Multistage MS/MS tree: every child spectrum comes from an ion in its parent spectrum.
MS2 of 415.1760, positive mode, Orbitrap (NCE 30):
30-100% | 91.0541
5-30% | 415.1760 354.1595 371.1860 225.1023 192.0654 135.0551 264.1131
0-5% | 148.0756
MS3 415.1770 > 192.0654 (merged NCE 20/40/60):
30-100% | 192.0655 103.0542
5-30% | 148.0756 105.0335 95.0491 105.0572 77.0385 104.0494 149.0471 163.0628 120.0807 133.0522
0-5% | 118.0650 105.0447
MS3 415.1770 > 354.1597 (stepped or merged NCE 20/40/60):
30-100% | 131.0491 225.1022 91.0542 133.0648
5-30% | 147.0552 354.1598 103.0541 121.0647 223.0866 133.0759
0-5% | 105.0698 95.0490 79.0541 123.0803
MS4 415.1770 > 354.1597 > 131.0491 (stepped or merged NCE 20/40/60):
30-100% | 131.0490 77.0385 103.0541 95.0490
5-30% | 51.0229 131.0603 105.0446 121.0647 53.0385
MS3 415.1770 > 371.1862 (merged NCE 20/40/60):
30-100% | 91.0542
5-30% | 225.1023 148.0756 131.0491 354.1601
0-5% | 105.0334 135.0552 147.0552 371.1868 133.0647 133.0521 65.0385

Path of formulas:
C24H23N4O3+ -(C14H13N3)-> C10H10NO3+
C24H23N4O3+ -(CH3NO2)-> C23H20N3O+ -(C14H13N3)-> C9H7O+
C24H23N4O3+ -(CO2)-> C23H23N4O+
Adduct: [M+H]+
Formula: C24H22N4O3
Smiles: c1cccc(COC(=O)NC(C)c2ccc(C(=O)Nc3ccnc4[nH]ccc34)cc2)c1
